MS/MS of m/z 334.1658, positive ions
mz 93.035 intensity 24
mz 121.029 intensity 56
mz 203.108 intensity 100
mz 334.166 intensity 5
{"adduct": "[M+H]+", "formula": "C18H23NO5", "precursor_ion": "C18H24NO5+", "groups": "carboxylic acid, amide, benzene ring, morpholine", "smiles": "O=C(O)C1COCCN1C(=O)c1cccc(OC2CCCCC2)c1", "instrument": "Bruker timsTOF Pro 2", "collision_energy": "stepped 20/40/60 eV", "ccs": "185.6"}
